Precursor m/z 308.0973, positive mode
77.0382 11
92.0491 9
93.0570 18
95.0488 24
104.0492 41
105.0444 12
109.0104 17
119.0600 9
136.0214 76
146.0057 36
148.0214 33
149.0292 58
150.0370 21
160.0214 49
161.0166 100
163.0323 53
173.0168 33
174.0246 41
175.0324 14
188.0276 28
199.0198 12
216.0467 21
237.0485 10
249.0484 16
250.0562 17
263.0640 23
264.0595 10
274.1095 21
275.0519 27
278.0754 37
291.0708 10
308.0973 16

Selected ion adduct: [M+H]+. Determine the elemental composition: C16H13N5S. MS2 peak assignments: 275.0519 C16H9N3S+; 216.0467 C10H8N4S+; 136.0214 C7H6NS+. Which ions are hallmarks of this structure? 77.0382 = phenyl. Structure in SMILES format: Nc1[nH]nc(Nc2ccccc2)c1-c1nc2ccccc2s1. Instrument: Orbitrap ID-X. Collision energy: NCE 60%.
